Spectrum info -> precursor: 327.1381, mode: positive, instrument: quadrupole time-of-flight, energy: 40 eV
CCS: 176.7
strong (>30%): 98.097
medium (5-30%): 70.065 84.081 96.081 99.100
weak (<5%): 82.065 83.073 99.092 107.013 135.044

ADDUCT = [M+H]+
DIAGNOSTIC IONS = 84.081 = tetrahydropyridinium (piperidine type)
FORMULA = C15H22N2O4S
RDBE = 6
SMILES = CN1CCCC(N(C)S(=O)(=O)c2cccc3c2OCCO3)C1
